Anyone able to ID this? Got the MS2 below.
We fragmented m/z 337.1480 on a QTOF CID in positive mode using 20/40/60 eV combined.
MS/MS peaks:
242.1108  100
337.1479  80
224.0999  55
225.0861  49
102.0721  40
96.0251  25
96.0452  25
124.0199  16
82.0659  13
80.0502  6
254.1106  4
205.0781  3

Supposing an [M+H]+ ion, M works out to 337.1480 - 1.0073 = 336.1407 Da.
Note: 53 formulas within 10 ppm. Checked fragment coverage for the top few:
C17H22FN2O2P +1.3 ppm, 100%
C14H23F2N2O3P -2.1 ppm, 100%
C16H18F2N4O2 +2.8 ppm, 100%
C16H21FN4OS -3.8 ppm, 100%
Result: C16H18F2N4O2 (+2.8 ppm, RDBE 9). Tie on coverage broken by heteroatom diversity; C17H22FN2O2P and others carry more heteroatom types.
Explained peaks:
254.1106 C12H14F2N3O+, loss of C4H5NO
242.1108 C11H14F2N3O+, loss of C5H5NO
224.0999 C11H12F2N3+, loss of C5H7NO2
102.0721 C5H9FN+, loss of C11H10FN3O2
82.0659 C5H8N+, loss of C11H11F2N3O2
Suggested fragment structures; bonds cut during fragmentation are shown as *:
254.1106 *CN1CC(F)CC1CNC(=O)c1ccc(F)cn1
242.1108 *N1CC(F)CC1CNC(=O)c1ccc(F)cn1
The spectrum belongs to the C16H18F2N4O2 compound Cc1oncc1CN1CC(F)CC1CNC(=O)c1ccc(F)cn1.
